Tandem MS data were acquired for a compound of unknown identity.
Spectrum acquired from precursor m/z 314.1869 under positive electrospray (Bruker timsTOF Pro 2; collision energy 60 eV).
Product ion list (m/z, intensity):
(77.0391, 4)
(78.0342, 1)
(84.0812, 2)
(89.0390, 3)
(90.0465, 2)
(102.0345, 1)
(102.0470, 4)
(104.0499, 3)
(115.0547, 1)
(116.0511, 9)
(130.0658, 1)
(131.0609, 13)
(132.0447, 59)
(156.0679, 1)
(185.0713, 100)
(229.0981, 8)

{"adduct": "[M+H]+", "neutral_mass": "313.1790", "diagnostic_ions": "84.0812 = tetrahydropyridinium (piperidine type); 77.0391 = phenyl", "formula": "C18H23N3O2", "smiles": "OC1CC(c2nc(-c3cccc(CN4CCCCC4)c3)no2)C1"}
